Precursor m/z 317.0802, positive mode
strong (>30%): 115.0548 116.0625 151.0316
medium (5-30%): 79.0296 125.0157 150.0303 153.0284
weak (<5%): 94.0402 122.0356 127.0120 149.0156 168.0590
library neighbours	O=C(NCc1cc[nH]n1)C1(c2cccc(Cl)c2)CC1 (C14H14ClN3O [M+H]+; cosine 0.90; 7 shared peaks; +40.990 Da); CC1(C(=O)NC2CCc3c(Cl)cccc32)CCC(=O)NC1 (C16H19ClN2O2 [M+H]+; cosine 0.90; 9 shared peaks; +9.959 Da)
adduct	[M+H]+
candidate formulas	C15H13ClN4O2 (+0.7 ppm), C10H16ClF3N4S (-2.2 ppm), C10H21O7PS (-5.2 ppm), C8H9F5N6O2 (+7.0 ppm), C10H10F6N4O (-9.4 ppm); 77 CHNOPSFCl formulas within 10 ppm
formula	C15H13ClN4O2
name	N2-[2-(3-chlorophenyl)cyclopropyl]pyrazine-2,3-dicarboxamide
smiles	c1cnc(C(=O)NC2CC2c2cccc(Cl)c2)c(C(N)=O)n1
instrument	Bruker timsTOF Pro 2
collision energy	40 eV
ccs	177.6
